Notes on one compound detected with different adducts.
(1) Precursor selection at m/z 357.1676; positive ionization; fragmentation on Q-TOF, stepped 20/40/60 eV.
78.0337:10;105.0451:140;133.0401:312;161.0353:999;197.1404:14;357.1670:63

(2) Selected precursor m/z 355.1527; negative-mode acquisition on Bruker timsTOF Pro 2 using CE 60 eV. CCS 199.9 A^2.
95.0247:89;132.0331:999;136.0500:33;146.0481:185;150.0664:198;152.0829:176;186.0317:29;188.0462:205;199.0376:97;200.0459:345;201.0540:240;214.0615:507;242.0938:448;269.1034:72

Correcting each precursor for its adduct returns 356.1603 from 357.1676 as [M+H]+; 356.1600 from 355.1527 as [M-H]-.
{"formula": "C17H20N6O3", "fragments": "from the [M-H]- precursor, 242.0938 C13H12N3O2-; 214.0615 C11H8N3O2-; 200.0459 C10H6N3O2-; 188.0462 C9H6N3O2-; 150.0664 C7H8N3O-", "smiles": "CN(C)c1noc(C2CCN(C(=O)c3ccc4[nH]c(=O)[nH]c4c3)CC2)n1"}
